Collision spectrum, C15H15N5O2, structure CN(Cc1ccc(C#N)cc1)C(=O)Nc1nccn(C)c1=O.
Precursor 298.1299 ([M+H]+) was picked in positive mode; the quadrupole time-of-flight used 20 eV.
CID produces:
mass_to_charge <- c(116.050, 147.093, 152.046, 241.108, 298.131)
i <- c(46, 16, 100, 2, 6)
Ion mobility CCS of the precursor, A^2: 172.1
